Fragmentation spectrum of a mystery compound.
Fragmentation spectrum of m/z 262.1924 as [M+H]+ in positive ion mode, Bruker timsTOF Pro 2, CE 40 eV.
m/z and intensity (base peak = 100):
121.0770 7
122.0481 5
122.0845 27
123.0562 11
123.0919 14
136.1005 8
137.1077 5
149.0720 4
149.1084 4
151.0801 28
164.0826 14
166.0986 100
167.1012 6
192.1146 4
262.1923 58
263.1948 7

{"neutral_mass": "261.1841", "precursor_ion": "C15H24N3O+", "fragments": "166.0986 C8H12N3O+; 164.0826 C8H10N3O+; 136.1005 C8H12N2+; 123.0919 C7H11N2+; 122.0845 C7H10N2+", "formula": "C15H23N3O", "rdbe": "6", "groups": "amide; aniline nitrogen; pyridine; pyrrolidine", "name": "N,N-dimethyl-4-(2,2,5-trimethylpyrrolidine-1-carbonyl)pyridin-2-amine", "smiles": "C1(C)CCC(C)(C)N1C(=O)c1ccnc(N(C)C)c1"}
